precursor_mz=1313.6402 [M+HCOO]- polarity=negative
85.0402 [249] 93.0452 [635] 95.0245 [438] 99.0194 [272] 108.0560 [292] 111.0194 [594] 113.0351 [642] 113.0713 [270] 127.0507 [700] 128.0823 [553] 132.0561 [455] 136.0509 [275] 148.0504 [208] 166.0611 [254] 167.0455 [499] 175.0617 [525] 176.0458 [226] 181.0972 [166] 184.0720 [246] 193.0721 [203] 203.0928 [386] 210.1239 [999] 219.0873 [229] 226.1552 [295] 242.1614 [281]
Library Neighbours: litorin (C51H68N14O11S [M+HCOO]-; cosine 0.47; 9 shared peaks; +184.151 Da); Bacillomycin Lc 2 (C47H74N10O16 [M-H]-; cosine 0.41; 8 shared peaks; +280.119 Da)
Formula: C59H84N18O14
Name: goserelin
Smiles: CC(C)CC(NC(=O)C(COC(C)(C)C)NC(=O)C(Cc1ccc(O)cc1)NC(=O)C(CO)NC(=O)C(Cc1c[nH]c2ccccc12)NC(=O)C(Cc1cnc[nH]1)NC(=O)C1CCC(=O)N1)C(=O)NC(CCCN=C(N)N)C(=O)N1CCCC1C(=O)NNC(N)=O
Instrument: Orbitrap ID-X
Collision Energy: NCE 15/20/60 merged
